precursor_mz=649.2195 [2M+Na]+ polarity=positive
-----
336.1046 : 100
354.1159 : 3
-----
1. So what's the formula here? C15H20FNO3S
2. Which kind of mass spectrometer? Bruker timsTOF Pro 2
3. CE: 20 eV
4. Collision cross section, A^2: 265.2
